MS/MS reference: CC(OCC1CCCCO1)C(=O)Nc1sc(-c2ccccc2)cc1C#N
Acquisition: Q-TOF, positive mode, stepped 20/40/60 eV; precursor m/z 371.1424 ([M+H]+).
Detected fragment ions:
77.0393 / 2
79.0549 / 15
81.0705 / 56
97.0652 / 2
99.0809 / 100
140.0498 / 2
143.1071 / 51
155.0608 / 6
168.0700 / 3
172.0221 / 2
199.0334 / 9
200.0493 / 5
201.0487 / 15
227.0642 / 16
237.0488 / 2
255.0596 / 9
273.0707 / 4
371.1435 / 3
